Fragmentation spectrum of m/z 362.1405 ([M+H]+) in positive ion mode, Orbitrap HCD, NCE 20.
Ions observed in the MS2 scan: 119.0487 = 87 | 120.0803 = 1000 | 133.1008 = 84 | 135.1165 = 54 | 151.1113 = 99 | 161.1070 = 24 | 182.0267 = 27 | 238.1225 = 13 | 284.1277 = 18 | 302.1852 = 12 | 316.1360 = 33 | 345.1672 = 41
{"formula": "C19H23NO4S", "smiles": "Cc1cc(C)c(C)c(S(=O)(=O)NC(Cc2ccccc2)C(=O)O)c1C"}
